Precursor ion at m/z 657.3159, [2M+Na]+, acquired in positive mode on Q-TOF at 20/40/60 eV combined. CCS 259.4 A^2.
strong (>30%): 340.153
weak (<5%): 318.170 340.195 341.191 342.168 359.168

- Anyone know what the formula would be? C18H23NO4
